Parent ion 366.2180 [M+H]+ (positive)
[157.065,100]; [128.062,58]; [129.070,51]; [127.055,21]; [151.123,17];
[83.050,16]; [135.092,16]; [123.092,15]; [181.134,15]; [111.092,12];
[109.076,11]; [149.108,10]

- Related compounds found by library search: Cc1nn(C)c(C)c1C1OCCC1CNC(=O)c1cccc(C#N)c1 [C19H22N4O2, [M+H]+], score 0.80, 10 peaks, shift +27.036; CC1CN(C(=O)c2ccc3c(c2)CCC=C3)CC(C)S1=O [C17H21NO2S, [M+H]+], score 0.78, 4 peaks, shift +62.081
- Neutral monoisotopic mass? 365.2103
- Give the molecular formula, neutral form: C22H27N3O2
- What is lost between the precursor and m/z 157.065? C11H19N3O
- Give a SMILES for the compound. Cc1nn(C)c(C)c1C1OCCC1CNC(=O)c1ccc2c(c1)CCC=C2
- Compound: rac-N-{[(2R,3S)-2-(1,3,5-trimethyl-1H-pyrazol-4-yl)oxolan-3-yl]methyl}-7,8-dihydronaphthalene-2-carboxamide
- Which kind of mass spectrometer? Bruker timsTOF Pro 2
- Which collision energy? 60 eV
- Collision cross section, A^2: 188.6
